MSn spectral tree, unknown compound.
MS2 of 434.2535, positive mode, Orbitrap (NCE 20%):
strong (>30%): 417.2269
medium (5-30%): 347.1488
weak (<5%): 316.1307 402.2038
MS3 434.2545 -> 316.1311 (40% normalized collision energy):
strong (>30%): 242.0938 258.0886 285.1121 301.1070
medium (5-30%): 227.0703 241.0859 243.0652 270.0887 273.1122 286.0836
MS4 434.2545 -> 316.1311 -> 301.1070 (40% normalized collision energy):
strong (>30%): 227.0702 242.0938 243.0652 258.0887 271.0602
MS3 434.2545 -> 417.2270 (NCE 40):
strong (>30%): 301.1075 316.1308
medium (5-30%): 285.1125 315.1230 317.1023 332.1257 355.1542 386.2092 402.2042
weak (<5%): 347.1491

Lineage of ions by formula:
C24H36NO6+ -(C6H16NO)-> C18H20O5+ -(CH3)-> C17H17O5+
C24H36NO6+ -(H3N)-> C24H33O6+
Question: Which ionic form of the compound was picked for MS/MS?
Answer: [M+NH4]+
Question: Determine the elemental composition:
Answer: C24H32O6
Question: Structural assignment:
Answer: COc1cc2c(c(OC)c1OC)-c1c(cc(OC)c(OC)c1OC)CC(C)C(C)C2
Question: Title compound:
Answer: schisandrin A
